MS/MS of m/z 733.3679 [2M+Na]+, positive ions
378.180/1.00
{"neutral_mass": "355.1896", "formula": "C20H25N3O3", "precursor_ion": "C40H50N6NaO6+", "fragments": "378.180 C20H25N3NaO3+", "instrument": "Bruker timsTOF Pro 2", "collision_energy": "20 eV", "ccs": "277.0"}
